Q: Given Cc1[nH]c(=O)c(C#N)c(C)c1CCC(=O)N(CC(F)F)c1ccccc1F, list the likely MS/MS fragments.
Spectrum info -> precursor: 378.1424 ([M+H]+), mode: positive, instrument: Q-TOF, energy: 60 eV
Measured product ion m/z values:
79.0542;0.07 = C6H7+
91.0542;0.10
92.0500;0.11 = C6H6N+
106.0655;0.15 = C7H8N+
116.0497;0.18 = C8H6N+
118.0528;0.09 = C7H6N2+
133.0763;0.36 = C8H9N2+
143.0607;0.13 = C9H7N2+
148.0630;0.08 = C8H8N2O+
156.0635;0.06
161.0715;1.00 = C9H9N2O+
175.0868;0.11 = C10H11N2O+
